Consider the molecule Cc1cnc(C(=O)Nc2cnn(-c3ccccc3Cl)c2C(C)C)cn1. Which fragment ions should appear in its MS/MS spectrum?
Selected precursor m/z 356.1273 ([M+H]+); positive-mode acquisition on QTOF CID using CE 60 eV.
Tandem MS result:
66.0345 14
93.0454 92 C5H5N2+
111.0001 59 C6H4Cl+
138.0109 100
139.0087 19
169.0762 11 C11H9N2+
208.0875 12 C13H10N3+
244.0644 17 C13H11ClN3+
